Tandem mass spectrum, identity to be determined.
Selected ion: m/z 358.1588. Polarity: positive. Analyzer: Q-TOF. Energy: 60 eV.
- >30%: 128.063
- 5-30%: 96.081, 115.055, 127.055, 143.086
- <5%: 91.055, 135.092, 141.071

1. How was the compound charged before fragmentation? [M+H]+
2. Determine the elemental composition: C19H23N3O2S
3. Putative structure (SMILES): CC1CCCc2nc(S(=O)(=O)NCC3C4Cc5ccccc5C34)cn21
4. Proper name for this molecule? N-({1H,1aH,6H,6aH-cyclopropa[a]inden-1-yl}methyl)-5-methyl-5H,6H,7H,8H-imidazo[1,2-a]pyridine-2-sulfonamide
